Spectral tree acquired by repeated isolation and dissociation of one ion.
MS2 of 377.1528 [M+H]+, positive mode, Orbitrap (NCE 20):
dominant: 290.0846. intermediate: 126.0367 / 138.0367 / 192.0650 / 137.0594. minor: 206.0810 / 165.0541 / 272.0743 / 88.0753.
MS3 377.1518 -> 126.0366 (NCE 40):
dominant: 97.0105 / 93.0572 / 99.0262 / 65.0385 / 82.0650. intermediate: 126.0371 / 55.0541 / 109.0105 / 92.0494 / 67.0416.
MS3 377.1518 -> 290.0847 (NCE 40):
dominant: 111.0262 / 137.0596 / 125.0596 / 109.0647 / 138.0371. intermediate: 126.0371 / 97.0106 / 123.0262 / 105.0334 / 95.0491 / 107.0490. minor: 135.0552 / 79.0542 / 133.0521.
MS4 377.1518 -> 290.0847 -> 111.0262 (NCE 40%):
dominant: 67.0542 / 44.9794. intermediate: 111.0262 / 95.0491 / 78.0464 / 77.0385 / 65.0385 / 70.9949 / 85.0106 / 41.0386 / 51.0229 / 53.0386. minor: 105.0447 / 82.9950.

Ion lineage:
C19H25N2O4S+ -(C13H17NO4)-> C6H8NS+
C19H25N2O4S+ -(C4H9NO)-> C15H16NO3S+ -(C9H9NO3)-> C6H7S+
So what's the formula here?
C19H24N2O4S
Putative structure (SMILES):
COc1cccc(OCC(=O)NCC(c2cccs2)N2CCOCC2)c1
